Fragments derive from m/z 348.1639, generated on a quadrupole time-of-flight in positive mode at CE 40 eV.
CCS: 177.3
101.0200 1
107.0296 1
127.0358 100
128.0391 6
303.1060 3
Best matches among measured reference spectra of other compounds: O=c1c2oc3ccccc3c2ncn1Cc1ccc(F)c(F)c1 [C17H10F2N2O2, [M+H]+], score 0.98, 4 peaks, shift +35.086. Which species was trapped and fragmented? [M+H]+. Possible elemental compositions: C17H19F2N5O (+2.5 ppm), C16H24ClF2N3O (-2.8 ppm), C13H25ClF3N3O2 (-6.1 ppm), C12H26FNO9 (-7.3 ppm), C10H24F2N5O4P (+9.3 ppm); 47 CHNOPSFCl formulas within 10 ppm. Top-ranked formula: C17H19F2N5O. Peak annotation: 127.0358 C7H5F2+. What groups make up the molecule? tertiary amine, benzene ring, pyrimidine, aryl fluoride. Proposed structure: Cc1noc2ncnc(N(CCN(C)C)Cc3ccc(F)cc3F)c12. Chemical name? N-[(2,4-difluorophenyl)methyl]-N-[2-(dimethylamino)ethyl]-3-methyl-[1,2]oxazolo[5,4-d]pyrimidin-4-amine.
